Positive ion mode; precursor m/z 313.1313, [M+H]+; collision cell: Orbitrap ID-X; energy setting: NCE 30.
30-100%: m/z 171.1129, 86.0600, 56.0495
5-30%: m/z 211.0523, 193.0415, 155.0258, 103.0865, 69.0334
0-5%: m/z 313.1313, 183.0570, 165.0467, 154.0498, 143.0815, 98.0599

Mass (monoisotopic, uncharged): 312.1241. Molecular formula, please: C15H21ClN2O3. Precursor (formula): C15H22ClN2O3+. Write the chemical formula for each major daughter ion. 171.1129 C8H15N2O2+; 103.0865 C4H11N2O+; 86.0600 C4H8NO+; 69.0334 C4H5O+; 56.0495 C3H6N+. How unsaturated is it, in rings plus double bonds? 6. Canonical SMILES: Cc1cc(Cl)ccc1OCCCC(=O)NN1CCOCC1.
